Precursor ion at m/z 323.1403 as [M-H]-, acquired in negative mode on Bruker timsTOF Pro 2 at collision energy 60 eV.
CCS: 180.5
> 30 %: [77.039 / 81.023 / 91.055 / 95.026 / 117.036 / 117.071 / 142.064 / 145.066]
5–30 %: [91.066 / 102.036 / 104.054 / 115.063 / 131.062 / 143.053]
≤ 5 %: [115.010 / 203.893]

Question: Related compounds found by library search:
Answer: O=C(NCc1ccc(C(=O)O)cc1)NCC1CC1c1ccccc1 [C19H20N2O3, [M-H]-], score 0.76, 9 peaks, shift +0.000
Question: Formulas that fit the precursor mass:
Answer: C19H20N2O3 (+0.6 ppm), C16H24ClF3O (+2.5 ppm), C11H24N4O5S (+2.6 ppm), C16H30Cl2S (+9.4 ppm); 44 CHNOPSFCl formulas within 10 ppm
Question: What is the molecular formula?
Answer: C19H20N2O3
Question: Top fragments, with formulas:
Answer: 145.066 C10H9O-; 117.071 C9H9-; 117.036 C8H5O-; 91.055 C7H7-; 77.039 C6H5-
Question: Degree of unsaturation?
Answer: 11
Question: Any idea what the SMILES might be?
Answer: O=C(NCc1cccc(C(=O)O)c1)NCC1CC1c1ccccc1
